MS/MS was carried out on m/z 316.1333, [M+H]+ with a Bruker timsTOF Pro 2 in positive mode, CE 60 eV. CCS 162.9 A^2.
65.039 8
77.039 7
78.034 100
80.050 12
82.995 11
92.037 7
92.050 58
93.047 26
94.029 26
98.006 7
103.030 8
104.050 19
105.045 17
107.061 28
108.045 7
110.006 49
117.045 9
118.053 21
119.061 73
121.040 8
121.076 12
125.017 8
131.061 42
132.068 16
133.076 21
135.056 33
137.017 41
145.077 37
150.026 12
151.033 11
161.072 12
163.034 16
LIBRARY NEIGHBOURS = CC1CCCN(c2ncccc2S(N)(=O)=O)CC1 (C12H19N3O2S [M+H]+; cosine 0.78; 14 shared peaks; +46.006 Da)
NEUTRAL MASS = 315.1253
FORMULA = C13H21N3O4S
FRAGMENTS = 145.077 C9H9N2+; 137.017 C6H5N2S+; 135.056 C7H7N2O+; 131.061 C8H7N2+; 119.061 C7H7N2+; 107.061 C6H7N2+; 94.029 C5H4NO+; 78.034 C5H4N+
SMILES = CC(C)OCC1CN(c2ncccc2S(N)(=O)=O)CCO1
